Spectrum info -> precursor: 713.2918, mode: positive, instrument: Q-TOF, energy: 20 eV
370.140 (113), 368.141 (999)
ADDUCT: [2M+Na]+
NEUTRAL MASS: 345.1511
FORMULA: C18H23N3O2S
